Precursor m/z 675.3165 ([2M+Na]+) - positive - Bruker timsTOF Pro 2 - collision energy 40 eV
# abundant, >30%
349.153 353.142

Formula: C19H22N2O3
Fragments: 349.153 C19H22N2NaO3+
